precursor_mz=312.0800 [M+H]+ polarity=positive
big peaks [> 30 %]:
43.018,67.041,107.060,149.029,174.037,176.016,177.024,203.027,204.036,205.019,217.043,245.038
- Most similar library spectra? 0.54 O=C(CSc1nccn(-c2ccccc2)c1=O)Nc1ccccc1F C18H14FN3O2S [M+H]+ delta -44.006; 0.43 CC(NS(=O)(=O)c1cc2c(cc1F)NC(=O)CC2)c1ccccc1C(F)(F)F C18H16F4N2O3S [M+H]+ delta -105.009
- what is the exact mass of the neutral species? 311.0728
- Which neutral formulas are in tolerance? C7H17Cl2F2N5O2 (0.0 ppm), C16H13N3O2S (-0.4 ppm), C8H15ClFN7OS (-1.3 ppm), C8H17N5O4S2 (+1.7 ppm); 30 CHNOPSFCl formulas within 5 ppm
- Anyone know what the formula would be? C16H13N3O2S
- Fragment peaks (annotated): 245.038 C12H9N2O2S+; 217.043 C11H9N2OS+; 203.027 C10H7N2OS+
- What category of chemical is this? Organoheterocyclic compounds / Thienopyrimidines
- Structure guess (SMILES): c1cc(C)oc1-c1csc2nc(C)n(-n3cccc3)c(=O)c12
- Instrument: Orbitrap ID-X
- Collision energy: 60% (normalized)
